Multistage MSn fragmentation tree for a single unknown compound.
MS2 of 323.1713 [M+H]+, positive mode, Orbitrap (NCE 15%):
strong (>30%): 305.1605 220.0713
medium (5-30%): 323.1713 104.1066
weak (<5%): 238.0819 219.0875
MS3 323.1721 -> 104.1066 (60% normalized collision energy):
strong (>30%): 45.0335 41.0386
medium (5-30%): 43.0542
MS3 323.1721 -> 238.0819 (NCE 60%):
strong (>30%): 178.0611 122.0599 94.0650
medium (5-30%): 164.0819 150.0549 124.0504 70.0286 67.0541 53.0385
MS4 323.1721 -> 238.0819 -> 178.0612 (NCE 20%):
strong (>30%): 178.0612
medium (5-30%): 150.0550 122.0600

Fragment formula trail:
C15H23N4O4+ -(C10H9N3O3)-> C5H14NO+
Formula: C15H22N4O4
Structure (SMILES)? Cc1[nH]c2cc(=O)[nH]n2c(=O)c1CCC(=O)NC(CO)C(C)C
